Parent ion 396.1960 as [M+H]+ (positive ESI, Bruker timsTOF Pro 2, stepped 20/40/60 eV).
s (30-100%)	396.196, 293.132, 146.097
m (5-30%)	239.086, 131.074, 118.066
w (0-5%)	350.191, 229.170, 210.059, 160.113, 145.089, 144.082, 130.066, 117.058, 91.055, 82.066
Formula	C19H29N3O4S
Smiles	CCN(CC(=O)O)C1CCN(S(=O)(=O)c2ccc3c(c2)N(C)CCC3)CC1
Name	2-[ethyl({1-[(1-methyl-1,2,3,4-tetrahydroquinolin-7-yl)sulfonyl]piperidin-4-yl})amino]acetic acid
